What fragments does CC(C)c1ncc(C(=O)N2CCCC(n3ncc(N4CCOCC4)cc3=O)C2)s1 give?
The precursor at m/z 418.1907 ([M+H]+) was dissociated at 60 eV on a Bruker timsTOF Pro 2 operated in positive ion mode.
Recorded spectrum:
m/z 126.038; 100 = C6H8NS+ | 154.033; 52 = C7H8NOS+ | 83.991; 16 = C3H2NS+ | 182.093; 16 = C8H12N3O2+ | 291.146; 4 = C14H19N4O3+ | 237.106; 2 = C12H17N2OS+.
